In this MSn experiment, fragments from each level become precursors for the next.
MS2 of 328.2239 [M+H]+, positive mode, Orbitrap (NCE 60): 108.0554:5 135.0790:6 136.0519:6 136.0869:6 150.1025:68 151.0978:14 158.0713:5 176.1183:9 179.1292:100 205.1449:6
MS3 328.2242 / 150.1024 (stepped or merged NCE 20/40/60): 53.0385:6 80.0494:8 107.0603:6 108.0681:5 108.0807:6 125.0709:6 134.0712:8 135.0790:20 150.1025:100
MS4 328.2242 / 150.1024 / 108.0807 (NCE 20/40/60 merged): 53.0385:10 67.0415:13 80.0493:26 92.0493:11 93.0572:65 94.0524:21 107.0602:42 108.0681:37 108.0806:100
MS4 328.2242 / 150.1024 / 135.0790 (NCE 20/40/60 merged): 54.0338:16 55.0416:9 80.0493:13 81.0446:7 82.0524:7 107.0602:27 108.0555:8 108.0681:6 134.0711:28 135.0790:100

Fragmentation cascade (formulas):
C17H26N7+, minus C9H14N4 gives C8H12N3+, minus CH2N2 gives C7H10N+
C17H26N7+, minus C9H14N4 gives C8H12N3+, minus CH3 gives C7H9N3+
Formula	C17H25N7
Smiles	CCNc1cc(C)nc(N2CCN(c3ncc(CC)cn3)CC2)n1
